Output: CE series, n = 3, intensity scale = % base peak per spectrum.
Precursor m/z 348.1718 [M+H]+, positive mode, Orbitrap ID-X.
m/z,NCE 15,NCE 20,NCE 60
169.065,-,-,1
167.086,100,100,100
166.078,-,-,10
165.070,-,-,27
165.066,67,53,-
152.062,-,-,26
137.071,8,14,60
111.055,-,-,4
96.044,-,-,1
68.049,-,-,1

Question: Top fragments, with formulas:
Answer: 167.086 C13H11+, 165.070 C13H9+, 165.066 C8H9N2O2+, 137.071 C7H9N2O+
Question: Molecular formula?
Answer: C21H21N3O2
Question: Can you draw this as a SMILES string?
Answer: Cc1ccc(=O)n(C(C)C(=O)NC(c2ccccc2)c2ccccc2)n1
